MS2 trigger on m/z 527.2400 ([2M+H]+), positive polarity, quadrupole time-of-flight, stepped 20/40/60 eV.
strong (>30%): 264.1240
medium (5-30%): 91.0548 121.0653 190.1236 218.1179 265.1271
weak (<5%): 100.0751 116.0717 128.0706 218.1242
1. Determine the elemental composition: C14H17NO4
2. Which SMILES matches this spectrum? Cc1cccc(OCC(=O)N2CCCC2C(=O)O)c1
